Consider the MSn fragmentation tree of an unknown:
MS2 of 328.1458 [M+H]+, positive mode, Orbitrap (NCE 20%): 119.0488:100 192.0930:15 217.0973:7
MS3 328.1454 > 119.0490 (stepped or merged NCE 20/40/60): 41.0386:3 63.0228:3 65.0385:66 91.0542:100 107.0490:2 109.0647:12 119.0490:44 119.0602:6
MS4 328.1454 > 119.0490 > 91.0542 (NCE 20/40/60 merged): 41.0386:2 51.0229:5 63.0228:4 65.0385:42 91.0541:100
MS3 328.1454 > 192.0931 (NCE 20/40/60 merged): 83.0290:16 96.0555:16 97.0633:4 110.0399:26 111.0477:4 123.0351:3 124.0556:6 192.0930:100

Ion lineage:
C18H19FN3O2+ -(C10H12FN3O)-> C8H7O+ -(CO)-> C7H7+
C18H19FN3O2+ -(C8H8O2)-> C10H11FN3+
{"formula": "C18H18FN3O2", "smiles": "CC(CC(=O)Nc1ccc(F)cc1)=NNC(=O)c1ccccc1C"}
